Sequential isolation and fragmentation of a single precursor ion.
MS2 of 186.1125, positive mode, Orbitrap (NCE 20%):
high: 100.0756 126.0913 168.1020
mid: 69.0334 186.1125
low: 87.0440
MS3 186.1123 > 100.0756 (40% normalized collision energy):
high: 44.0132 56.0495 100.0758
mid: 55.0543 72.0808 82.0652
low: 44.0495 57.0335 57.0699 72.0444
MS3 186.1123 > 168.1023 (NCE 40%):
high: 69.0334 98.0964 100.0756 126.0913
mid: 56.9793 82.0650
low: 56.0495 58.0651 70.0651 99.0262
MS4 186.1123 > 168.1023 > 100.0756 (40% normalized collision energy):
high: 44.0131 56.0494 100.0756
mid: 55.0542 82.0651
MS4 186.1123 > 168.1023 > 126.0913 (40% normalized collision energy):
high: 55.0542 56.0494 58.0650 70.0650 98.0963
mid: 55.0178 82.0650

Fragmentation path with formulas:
C9H16NO3+ -(C4H6O2)-> C5H10NO+
C9H16NO3+ -(H2O)-> C9H14NO2+ -(C4H4O)-> C5H10NO+
C9H16NO3+ -(H2O)-> C9H14NO2+ -(C2H2O)-> C7H12NO+
ADDUCT: [M+H]+
FORMULA: C9H15NO3
SMILES: C(C)(CC(=O)O)N1CCCCC1=O
